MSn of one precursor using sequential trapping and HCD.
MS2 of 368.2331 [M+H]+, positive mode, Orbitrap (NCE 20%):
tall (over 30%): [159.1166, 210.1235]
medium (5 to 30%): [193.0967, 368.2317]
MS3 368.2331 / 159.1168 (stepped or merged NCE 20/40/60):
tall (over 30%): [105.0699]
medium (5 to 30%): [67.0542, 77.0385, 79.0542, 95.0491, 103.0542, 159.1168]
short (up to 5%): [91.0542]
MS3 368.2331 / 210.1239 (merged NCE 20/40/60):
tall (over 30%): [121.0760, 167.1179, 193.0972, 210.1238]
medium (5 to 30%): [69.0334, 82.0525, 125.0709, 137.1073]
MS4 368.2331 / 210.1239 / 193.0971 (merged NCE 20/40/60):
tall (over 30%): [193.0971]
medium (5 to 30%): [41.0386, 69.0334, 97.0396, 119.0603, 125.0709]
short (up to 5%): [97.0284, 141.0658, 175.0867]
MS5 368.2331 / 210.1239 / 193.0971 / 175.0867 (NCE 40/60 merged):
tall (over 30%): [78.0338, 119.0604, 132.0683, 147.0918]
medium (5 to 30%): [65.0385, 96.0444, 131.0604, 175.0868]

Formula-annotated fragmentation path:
C22H30N3O2+, minus C10H15N3O2 gives C12H15+
C22H30N3O2+, minus C12H14 gives C10H16N3O2+, minus H3N gives C10H13N2O2+, minus H2O gives C10H11N2O+
So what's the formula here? C22H29N3O2
Identify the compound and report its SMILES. O=C(NC1(c2cccc(C)c2)CCCC1)C1CCOC1c1nccn1CC
